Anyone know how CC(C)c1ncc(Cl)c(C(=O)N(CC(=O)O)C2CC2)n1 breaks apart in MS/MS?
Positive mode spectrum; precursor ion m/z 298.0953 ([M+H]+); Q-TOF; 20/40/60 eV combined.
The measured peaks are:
112.9909 (100)[C4H2ClN2+] 155.0378 (97)[C7H8ClN2+] 85.9795 (51) 252.0901 (46)[C12H15ClN3O+] 270.1001 (44)[C12H17ClN3O2+] 298.0961 (37)[C13H17ClN3O3+] 185.0844 (30) 197.0847 (27) 70.0656 (26)[C4H8N+] 171.0688 (19)
CCS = 160.1
